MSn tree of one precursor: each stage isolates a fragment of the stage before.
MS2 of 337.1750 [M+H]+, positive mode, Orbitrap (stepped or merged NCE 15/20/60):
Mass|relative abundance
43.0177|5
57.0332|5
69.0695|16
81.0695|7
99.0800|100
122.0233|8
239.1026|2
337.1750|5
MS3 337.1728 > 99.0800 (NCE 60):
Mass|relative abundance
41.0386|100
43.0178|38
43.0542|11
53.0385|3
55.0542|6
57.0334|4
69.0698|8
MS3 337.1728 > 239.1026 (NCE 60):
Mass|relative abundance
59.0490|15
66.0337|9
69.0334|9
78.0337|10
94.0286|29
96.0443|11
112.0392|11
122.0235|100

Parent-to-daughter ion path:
C17H25N2O5+ -(C11H14N2O4)-> C6H11O+
C17H25N2O5+ -(C6H10O)-> C11H15N2O4+
formula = C17H24N2O5
smiles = COC(=O)CCCNC(=O)c1ccc(OCC2CCOCC2)nc1
